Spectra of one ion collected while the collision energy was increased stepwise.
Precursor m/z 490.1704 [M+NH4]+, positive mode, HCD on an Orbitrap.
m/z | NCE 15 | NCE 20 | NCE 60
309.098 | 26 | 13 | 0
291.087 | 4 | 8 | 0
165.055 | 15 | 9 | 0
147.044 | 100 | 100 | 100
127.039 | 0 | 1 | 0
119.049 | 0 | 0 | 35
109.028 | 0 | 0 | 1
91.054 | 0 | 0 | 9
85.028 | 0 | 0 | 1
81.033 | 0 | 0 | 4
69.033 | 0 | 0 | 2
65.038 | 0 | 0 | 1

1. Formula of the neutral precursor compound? C24H24O10
2. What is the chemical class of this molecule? Fatty Acyls / Fatty acyl glycosides
3. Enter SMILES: O=C(C=Cc1ccc(O)cc1)OCC1OC(OC(=Cc2ccccc2)C(=O)O)C(O)C(O)C1O
